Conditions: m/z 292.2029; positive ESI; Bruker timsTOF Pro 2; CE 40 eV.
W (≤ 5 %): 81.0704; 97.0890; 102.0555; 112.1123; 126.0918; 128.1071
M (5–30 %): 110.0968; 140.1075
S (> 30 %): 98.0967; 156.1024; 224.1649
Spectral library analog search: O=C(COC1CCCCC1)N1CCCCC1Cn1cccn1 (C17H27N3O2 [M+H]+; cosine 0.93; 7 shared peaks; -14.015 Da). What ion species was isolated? [M+H]+. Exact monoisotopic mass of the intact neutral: 291.1947. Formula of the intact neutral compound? C16H25N3O2. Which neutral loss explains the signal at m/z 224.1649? C3H4N2. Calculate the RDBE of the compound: 6. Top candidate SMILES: C1CCC(OCC(=O)N2CCCCC2Cn2cccn2)C1.
